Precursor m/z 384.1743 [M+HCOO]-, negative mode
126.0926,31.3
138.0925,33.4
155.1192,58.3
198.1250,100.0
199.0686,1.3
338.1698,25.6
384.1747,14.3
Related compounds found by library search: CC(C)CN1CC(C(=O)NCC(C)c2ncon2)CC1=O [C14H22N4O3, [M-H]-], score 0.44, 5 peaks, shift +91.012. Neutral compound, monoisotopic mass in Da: 339.1758. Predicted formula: C17H23F2N3O2. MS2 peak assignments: 338.1698 C17H22F2N3O2-; 198.1250 C9H16N3O2-; 155.1192 C8H15N2O-; 138.0925 C8H12NO-; 126.0926 C7H12NO-. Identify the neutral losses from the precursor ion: CH2O2 (formic acid from the adduct) to 338.1698. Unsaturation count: 7. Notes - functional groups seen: amide, urea, benzene ring, aryl fluoride. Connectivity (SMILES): C1CCC(NC(=O)CCNC(=O)NCCc2cc(F)cc(F)c2)C1. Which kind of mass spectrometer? Bruker timsTOF Pro 2. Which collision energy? stepped 20/40/60 eV. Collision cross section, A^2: 192.0.
